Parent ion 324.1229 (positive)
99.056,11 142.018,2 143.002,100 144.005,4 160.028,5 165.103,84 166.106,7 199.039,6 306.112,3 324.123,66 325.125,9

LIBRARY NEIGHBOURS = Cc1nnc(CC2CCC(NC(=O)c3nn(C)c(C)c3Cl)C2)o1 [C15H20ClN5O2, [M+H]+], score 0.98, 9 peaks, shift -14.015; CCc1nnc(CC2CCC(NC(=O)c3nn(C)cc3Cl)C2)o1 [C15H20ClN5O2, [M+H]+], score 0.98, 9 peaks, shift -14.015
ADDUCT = [M+H]+
FORMULA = C14H18ClN5O2
FRAGMENTS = 160.028 C5H7ClN3O+; 143.002 C5H4ClN2O+; 99.056 C4H7N2O+
SMILES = Cc1nnc(CC2CCC(NC(=O)c3nn(C)cc3Cl)C2)o1
INSTRUMENT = Bruker timsTOF Pro 2
COLLISION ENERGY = stepped 20/40/60 eV
CCS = 172.2
